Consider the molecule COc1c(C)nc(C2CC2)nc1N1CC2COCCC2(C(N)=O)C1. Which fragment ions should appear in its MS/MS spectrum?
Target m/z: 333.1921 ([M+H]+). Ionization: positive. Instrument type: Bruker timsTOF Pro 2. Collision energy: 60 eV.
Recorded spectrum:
149.0712 303
165.0899 349
166.0968 324
176.0824 250
178.0982 261
216.1132 384
274.1559 999
Ion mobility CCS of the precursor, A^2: 181.0
